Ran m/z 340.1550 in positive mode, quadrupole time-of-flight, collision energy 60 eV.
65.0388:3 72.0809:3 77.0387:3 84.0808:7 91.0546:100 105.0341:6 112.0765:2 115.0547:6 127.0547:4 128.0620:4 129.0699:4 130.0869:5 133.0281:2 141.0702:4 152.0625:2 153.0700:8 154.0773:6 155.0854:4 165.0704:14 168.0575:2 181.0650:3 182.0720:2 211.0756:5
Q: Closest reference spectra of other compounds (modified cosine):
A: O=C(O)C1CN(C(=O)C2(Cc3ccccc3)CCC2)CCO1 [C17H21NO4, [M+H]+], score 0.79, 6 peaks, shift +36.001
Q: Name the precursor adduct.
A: [M+H]+
Q: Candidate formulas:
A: C20H21NO4 (+2.0 ppm), C18H18FN5O (-5.4 ppm), C21H22FNS (+6.0 ppm), C17H25NO4S (-8.0 ppm); 46 CHNOPSFCl formulas within 10 ppm
Q: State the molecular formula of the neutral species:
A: C20H21NO4
Q: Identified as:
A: 2-oxo-2-(pyrrolidin-1-yl)ethyl 2-(benzyloxy)benzoate
Q: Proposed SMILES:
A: O=C(OCC(=O)N1CCCC1)c1ccccc1OCc1ccccc1
